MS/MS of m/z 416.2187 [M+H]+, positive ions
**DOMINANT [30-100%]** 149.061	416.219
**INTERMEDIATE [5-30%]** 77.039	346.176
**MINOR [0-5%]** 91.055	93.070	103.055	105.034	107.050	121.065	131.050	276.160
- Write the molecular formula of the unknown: C22H29N3O5
- Do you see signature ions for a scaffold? 91.055 = benzyl/tropylium; 77.039 = phenyl
- Which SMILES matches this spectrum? CCOC1(c2nc(C3CCCO3)no2)CCN(Cc2cccc3c2OCCO3)CC1
- MS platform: Bruker timsTOF Pro 2
- CE: stepped 20/40/60 eV
- CCS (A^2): 206.0
